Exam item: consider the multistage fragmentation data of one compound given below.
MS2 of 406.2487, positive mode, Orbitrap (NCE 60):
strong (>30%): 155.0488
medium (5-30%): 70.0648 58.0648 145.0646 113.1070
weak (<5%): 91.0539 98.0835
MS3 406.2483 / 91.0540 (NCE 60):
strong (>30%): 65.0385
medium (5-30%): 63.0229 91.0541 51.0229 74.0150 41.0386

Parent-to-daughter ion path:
C25H32N3O2+, minus C18H25N3O2 gives C7H7+
Adduct: [M+H]+
Formula: C25H31N3O2
Smiles: CN1CCN(CC#CCOC2CCN(C(=O)c3cccc4ccccc34)CC2)CC1
